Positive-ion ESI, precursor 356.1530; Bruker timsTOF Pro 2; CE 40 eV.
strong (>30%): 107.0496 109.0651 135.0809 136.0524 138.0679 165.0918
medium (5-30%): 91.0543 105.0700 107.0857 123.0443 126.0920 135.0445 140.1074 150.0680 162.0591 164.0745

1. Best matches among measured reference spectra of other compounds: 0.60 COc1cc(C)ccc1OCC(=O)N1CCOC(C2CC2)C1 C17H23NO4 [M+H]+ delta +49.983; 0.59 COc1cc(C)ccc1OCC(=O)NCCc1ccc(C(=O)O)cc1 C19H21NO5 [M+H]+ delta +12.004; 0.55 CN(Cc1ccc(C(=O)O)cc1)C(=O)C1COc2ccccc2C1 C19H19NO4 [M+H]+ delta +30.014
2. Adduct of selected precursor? [M+H]+
3. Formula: C17H25NO5S
4. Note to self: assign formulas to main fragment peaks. 165.0918 C10H13O2+, 138.0679 C8H10O2+, 136.0524 C8H8O2+, 109.0651 C7H9O+, 107.0496 C7H7O+
5. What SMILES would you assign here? CCN(C(=O)C(C)Oc1ccc(C)cc1OC)C1CCS(=O)(=O)C1
6. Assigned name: N-(1,1-dioxo-1lambda6-thiolan-3-yl)-N-ethyl-2-(2-methoxy-4-methylphenoxy)propanamide
